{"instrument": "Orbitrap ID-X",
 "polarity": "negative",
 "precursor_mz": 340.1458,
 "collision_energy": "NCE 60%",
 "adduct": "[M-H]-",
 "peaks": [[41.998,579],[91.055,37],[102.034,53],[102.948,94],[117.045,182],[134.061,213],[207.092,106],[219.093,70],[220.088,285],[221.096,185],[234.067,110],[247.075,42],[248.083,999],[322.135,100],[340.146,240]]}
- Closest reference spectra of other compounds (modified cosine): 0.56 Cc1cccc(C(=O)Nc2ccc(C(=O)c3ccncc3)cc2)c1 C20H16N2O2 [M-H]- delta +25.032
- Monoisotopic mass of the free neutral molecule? 341.1528
- Possible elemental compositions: C22H19N3O (+0.8 ppm), C19H20FN3O2 (-2.6 ppm), C13H25ClFN3O4 (+3.9 ppm), C12H25FN3O5P (+4.4 ppm), C21H24ClNO (-4.6 ppm); 24 CHNOPSFCl formulas within 5 ppm
- Anyone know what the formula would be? C22H19N3O
- Any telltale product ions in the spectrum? 41.998 = cyanate
- Total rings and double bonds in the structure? 15
- Structure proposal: Cc1cccc(C(=O)Nc2c(-c3ccccc3)nc3cc(C)ccn23)c1
- What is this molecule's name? 3-methyl-N-{7-methyl-2-phenylimidazo[1,2-a]pyridin-3-yl}benzamide
